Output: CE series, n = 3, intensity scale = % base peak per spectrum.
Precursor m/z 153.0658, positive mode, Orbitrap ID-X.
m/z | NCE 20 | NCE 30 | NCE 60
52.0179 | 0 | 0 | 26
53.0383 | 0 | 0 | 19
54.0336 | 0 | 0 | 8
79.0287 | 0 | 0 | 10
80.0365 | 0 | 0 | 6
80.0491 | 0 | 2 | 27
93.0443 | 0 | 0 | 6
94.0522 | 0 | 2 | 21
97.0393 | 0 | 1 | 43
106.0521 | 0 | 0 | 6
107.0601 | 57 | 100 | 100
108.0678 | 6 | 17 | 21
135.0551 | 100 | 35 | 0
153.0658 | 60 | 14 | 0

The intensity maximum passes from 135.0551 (C7H7N2O+) at low energy to 107.0601 (C6H7N2+) at high energy.
What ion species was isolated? [M+H]+. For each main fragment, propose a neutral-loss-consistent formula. 135.0551 C7H7N2O+; 108.0678 C6H8N2+; 107.0601 C6H7N2+; 94.0522 C5H6N2+; 79.0287 C4H3N2+. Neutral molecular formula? C7H8N2O2. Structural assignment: OC(=O)CCc1cnccn1. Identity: 3-(Pyrazin-2-yl)propanoic acid.
